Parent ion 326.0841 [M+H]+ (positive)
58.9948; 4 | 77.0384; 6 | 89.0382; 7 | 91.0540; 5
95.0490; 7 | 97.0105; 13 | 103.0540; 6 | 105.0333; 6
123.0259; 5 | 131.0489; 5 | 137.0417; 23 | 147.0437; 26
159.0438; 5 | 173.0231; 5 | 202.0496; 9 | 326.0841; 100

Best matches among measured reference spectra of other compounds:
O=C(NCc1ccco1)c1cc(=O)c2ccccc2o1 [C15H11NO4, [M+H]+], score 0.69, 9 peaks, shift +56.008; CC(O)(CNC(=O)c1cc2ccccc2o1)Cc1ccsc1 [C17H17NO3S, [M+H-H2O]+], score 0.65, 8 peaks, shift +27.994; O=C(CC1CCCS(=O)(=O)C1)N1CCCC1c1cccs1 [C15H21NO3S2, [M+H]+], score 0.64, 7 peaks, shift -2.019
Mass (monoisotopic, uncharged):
325.0773
Chemical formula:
C18H15NO3S
Q: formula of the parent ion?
C18H16NO3S+
Identify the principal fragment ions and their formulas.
147.0437 C9H7O2+; 137.0417 C8H9S+; 97.0105 C5H5S+
Going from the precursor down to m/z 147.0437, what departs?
C9H9NOS
Which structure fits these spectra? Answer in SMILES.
O=C(c1cc(=O)c2ccccc2o1)N1CCC(c2cccs2)C1
Instrument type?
Orbitrap ID-X, MSn scans merged into one pseudo-MS2
Collision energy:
NCE 20/40/45/60 merged
